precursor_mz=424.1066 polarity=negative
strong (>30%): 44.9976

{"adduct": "[M+HCOO]-", "formula": "C21H18ClN3O2", "smiles": "Cc1ccccc1-c1cc2c(=O)n(CC(O)c3ccc(Cl)cc3)ccn2n1", "instrument": "Orbitrap ID-X", "collision_energy": "60% (normalized)"}
